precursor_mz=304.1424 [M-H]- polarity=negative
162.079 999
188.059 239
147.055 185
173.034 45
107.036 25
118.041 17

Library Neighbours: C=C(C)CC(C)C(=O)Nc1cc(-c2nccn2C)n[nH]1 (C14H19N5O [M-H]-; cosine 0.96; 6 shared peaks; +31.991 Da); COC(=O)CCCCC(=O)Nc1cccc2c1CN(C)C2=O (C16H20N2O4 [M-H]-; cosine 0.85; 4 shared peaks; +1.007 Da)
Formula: C14H19N5O3
Smiles: COC(=O)CCCCC(=O)Nc1cc(-c2nccn2C)n[nH]1
Name: methyl 5-{[3-(1-methyl-1H-imidazol-2-yl)-1H-pyrazol-5-yl]carbamoyl}pentanoate
Instrument: Bruker timsTOF Pro 2
Collision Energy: 40 eV
Ccs: 180.6
